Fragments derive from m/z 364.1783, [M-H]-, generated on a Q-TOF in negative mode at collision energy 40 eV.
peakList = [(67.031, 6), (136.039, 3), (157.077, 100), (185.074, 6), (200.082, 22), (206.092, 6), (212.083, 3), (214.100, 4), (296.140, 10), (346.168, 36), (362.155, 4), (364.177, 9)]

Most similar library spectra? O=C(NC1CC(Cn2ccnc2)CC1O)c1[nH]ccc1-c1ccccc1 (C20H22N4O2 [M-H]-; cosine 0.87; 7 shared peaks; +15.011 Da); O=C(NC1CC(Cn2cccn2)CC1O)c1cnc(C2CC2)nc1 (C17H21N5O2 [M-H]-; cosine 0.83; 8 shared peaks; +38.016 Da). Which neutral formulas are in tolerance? C20H23N5O2 (+1.1 ppm), C15H26F3N5S (-1.4 ppm), C25H23N3 (-9.9 ppm); 42 CHNOPSFCl formulas within 10 ppm. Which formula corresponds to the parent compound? C20H23N5O2. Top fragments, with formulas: 346.168 C20H20N5O-, 296.140 C17H18N3O2-, 206.092 C10H12N3O2-, 200.082 C11H10N3O-, 157.077 C10H9N2-. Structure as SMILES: Cc1nnc2ccc(C(=O)NC3CC(Cn4cccn4)CC3O)cc2c1C. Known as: rac-N-[(1R,2R)-2-hydroxy-4-[(1H-pyrazol-1-yl)methyl]cyclopentyl]-3,4-dimethylcinnoline-6-carboxamide.
